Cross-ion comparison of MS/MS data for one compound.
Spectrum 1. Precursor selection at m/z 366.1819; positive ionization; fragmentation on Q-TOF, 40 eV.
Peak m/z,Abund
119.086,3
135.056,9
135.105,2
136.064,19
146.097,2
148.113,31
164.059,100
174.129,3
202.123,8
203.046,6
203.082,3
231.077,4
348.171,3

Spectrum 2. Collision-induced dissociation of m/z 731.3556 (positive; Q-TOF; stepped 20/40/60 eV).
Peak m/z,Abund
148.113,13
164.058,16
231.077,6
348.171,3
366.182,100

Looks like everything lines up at 365.1746 from 366.1819 as [M+H]+; 365.1742 from 731.3556 as [2M+H]+ neutral.
{"formula": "C21H23N3O3", "fragments": "from the [2M+H]+ precursor, 366.182 C21H24N3O3+; 231.077 C12H11N2O3+; 148.113 C10H14N+", "smiles": "Cc1cc(C)c(N2CCC(Nc3ccc4c(c3)OCC(=O)N4)C2=O)c(C)c1", "name": "7-{[2-oxo-1-(2,4,6-trimethylphenyl)pyrrolidin-3-yl]amino}-3,4-dihydro-2H-1,4-benzoxazin-3-one"}
